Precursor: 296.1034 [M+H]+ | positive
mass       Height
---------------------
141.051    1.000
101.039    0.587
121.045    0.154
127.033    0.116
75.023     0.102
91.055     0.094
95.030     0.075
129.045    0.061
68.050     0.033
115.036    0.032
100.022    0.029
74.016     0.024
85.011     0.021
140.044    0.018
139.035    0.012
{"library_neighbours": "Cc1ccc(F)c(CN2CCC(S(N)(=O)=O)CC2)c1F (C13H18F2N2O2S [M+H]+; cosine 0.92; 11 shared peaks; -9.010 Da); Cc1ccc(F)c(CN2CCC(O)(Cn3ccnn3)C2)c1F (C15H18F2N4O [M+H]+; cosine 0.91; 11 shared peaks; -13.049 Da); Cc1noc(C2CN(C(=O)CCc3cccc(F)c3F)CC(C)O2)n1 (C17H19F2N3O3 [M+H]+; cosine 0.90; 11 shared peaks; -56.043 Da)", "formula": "C14H15F2N3S", "fragments": "141.051 C8H7F2+, 127.033 C5H7N2S+, 121.045 C8H6F+, 101.039 C8H5+, 91.055 C7H7+", "diagnostic_ions": "91.055 = benzyl/tropylium", "name": "[(5-cyclopropyl-1,3,4-thiadiazol-2-yl)methyl][(2,6-difluoro-4-methylphenyl)methyl]amine", "smiles": "Cc1cc(F)c(CNCc2nnc(C3CC3)s2)c(F)c1", "instrument": "Bruker timsTOF Pro 2", "collision_energy": "60 eV", "ccs": "167.6"}
